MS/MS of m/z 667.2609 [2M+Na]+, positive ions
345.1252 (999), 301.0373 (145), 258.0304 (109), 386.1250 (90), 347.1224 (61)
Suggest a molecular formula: C16H22N2O3S
Which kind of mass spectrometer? Bruker timsTOF Pro 2
Which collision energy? 40 eV
Collision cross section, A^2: 251.7
